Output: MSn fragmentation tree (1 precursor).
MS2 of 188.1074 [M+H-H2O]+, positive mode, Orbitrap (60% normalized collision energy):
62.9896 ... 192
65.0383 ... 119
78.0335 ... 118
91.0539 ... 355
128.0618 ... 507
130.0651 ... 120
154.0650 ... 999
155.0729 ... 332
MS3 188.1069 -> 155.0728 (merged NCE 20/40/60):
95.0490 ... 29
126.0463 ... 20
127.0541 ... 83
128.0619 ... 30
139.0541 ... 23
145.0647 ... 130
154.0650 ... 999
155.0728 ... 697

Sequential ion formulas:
C12H14NO+ -(CH5O)-> C11H9N+
1. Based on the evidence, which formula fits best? C12H15NO2
2. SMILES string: C1CCCN1c1ccc(C)cc1C(=O)O
